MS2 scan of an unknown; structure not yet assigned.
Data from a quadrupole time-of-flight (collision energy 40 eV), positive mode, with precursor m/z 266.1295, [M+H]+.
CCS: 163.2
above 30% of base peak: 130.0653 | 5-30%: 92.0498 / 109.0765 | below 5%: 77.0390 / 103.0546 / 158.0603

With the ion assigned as [M+H]+, the free molecule has mass 266.1295 - 1.0073 = 265.1222.
formula_candidates=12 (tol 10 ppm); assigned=C16H15N3O; error=+2.7 ppm; rdbe=11
With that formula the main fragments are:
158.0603 C10H8NO+, loss of C6H8N2
130.0653 C9H8N+, loss of C7H8N2O; indolylmethyl (quinolinium)
109.0765 C6H9N2+, loss of C10H7NO
92.0498 C6H6N+, loss of C10H10N2O
Our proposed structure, O=C(Cc1c[nH]c2ccccc12)NCc1ccccn1, matches the formula C16H15N3O.
